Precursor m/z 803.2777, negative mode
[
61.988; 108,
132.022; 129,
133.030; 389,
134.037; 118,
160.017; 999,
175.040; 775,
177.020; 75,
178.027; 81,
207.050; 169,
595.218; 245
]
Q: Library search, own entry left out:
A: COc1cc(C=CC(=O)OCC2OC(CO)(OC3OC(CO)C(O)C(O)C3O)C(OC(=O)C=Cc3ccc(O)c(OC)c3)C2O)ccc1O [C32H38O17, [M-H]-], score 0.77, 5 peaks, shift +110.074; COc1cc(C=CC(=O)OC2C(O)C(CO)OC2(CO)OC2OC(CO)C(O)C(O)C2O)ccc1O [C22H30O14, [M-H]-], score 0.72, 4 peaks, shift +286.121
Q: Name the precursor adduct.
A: [M+HCOO]-
Q: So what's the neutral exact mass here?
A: 758.2786
Q: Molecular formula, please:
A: C38H46O16
Q: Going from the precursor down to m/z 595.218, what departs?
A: C7H12O7
Q: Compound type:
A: Organic oxygen compounds > Organooxygen compounds > Carbohydrates and carbohydrate conjugates
Q: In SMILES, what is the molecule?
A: COc1cc(C=CC(=O)OC2CC(OC(C)=O)C(OC(C)=O)C3C2CCC2C(=O)OC(c4ccoc4)CC23C)ccc1OC1OC(CO)C(O)C(O)C1O
Q: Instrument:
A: Orbitrap ID-X
Q: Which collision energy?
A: NCE 15/20/60 merged
